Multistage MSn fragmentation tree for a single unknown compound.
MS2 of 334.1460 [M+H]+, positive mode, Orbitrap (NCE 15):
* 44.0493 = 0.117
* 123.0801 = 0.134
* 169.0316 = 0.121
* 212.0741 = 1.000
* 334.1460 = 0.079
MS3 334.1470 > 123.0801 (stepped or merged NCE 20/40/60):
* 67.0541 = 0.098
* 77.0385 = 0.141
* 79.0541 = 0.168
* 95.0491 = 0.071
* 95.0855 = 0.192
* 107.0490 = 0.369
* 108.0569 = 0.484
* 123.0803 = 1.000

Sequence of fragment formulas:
C18H24NO3S+ -(C10H13NO2S)-> C8H11O+
{"formula": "C18H23NO3S", "smiles": "Cc1cc(C)cc(OCCNS(=O)(=O)c2ccc(C)c(C)c2)c1"}
